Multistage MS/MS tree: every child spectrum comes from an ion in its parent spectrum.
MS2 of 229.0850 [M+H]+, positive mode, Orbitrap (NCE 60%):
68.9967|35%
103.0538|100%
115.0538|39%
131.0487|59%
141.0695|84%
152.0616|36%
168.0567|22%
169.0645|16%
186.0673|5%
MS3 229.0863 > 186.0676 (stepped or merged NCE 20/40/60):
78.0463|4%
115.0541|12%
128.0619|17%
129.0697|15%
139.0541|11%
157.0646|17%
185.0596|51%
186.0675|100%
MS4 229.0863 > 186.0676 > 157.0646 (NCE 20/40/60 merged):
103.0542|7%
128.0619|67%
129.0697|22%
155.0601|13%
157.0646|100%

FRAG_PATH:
C14H13O3+ -(C2H3O)-> C12H10O2+ -(CHO)-> C11H9O+
formula: C14H12O3
class: Kavalactones
smiles: COc1cc(C=Cc2ccccc2)oc(=O)c1
name: Desmethoxyyangonin
reported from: Piper methysticum, Piper majusculum, Alpinia zerumbet, among others
